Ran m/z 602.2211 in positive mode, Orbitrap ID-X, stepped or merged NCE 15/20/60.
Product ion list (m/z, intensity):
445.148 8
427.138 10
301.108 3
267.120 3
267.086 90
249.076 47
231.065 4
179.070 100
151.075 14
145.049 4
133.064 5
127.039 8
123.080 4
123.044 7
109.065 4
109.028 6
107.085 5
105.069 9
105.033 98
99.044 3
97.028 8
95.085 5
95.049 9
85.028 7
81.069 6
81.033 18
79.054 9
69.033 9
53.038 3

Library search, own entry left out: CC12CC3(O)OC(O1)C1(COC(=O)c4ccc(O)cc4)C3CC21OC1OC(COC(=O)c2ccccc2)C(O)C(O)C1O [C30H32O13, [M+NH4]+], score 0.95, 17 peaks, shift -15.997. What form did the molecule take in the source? [M+NH4]+. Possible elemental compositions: C18H36Cl2F2N8O5S (-0.3 ppm), C22H33FN2O15 (+1.3 ppm), C24H36ClF6O5P (-3.5 ppm), C19H30F6N6O6S (+3.6 ppm), C30H32O12 (-3.6 ppm); 366 CHNOPSFCl formulas within 5 ppm. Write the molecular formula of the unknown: C30H32O12. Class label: Lipids and lipid-like molecules > Prenol lipids > Terpene glycosides. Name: Benzoylpaeoniflorin. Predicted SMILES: CC12CC3(O)OC(O1)C1(COC(=O)c4ccccc4)C3CC21OC1OC(COC(=O)c2ccccc2)C(O)C(O)C1O.
